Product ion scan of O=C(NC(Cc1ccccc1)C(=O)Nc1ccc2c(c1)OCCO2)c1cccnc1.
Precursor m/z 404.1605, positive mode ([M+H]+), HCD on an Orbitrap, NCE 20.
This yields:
>30% at m/z 225.1023.
5-30% at m/z 253.0971 152.0706 404.1605.
<5% at m/z 106.0291.
